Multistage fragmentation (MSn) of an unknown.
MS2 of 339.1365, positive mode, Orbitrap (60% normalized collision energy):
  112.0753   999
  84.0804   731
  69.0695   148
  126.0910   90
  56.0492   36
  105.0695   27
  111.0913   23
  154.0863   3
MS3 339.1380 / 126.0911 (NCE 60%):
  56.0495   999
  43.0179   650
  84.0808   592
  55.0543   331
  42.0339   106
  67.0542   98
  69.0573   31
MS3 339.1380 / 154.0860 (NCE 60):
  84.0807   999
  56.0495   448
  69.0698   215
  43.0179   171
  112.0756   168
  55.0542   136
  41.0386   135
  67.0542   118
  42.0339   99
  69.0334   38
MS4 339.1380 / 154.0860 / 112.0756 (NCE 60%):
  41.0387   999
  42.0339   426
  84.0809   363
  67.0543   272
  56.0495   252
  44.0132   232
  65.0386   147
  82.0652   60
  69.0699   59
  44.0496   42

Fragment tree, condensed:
C16H23N2O4S+, minus C9H11NO3S gives C7H12NO+
C16H23N2O4S+, minus C8H11NO2S gives C8H12NO2+, minus C2H2O gives C6H10NO+
Adduct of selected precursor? [M+H]+
What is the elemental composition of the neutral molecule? C16H22N2O4S
Best-matching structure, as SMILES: CC(=O)N1CCCC(C(=O)NS(=O)(=O)c2ccc(C)c(C)c2)C1
